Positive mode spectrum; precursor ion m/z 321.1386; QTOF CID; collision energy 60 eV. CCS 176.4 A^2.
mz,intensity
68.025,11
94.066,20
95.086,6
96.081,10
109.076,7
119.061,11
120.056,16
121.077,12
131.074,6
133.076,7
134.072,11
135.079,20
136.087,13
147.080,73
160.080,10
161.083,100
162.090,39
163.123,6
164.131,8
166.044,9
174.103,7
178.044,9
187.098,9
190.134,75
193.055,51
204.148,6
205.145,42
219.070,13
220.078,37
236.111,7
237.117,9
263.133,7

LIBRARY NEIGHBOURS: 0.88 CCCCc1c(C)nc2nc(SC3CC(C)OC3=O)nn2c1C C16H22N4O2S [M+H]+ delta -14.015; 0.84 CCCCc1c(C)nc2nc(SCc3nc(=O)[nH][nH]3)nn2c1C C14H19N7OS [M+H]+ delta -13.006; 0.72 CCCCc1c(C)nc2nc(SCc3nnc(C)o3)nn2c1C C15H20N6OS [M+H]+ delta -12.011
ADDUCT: [M+H]+
FORMULA: C15H20N4O2S
GROUPS: lactone, thioether, pyrimidine
SMILES: CCCCc1c(C)nc2nc(SC3CCOC3=O)nn2c1C
